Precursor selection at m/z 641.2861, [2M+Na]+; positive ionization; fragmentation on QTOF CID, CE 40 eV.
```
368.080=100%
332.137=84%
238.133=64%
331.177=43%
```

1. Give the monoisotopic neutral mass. 309.1477
2. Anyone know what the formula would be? C18H19N3O2
3. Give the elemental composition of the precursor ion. C36H38N6NaO4+
4. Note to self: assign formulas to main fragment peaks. 332.137 C18H19N3NaO2+, 238.133 C15H16N3+
5. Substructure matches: amide, benzene ring, pyridine
6. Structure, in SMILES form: O=C(CNC(=O)C1CC=CCC1)Nc1cccc2cccnc12
7. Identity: 2-[(cyclohex-3-en-1-yl)formamido]-N-(quinolin-8-yl)acetamide
